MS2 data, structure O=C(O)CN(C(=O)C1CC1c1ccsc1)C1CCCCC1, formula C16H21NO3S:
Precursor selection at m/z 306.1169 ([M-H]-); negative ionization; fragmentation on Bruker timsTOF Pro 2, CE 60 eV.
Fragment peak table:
(80.980 17) (C4HS-)
(82.996 48) (C4H3S-)
(89.039 12)
(97.011 55) (C5H5S-)
(120.005 100) (C7H4S-)
(121.012 72) (C7H5S-)
(122.020 87) (C7H6S-)
(123.028 76) (C7H7S-)
(126.094 10) (C7H12NO-)
(132.045 14)
(133.012 14) (C8H5S-)
(149.007 57) (C8H5OS-)
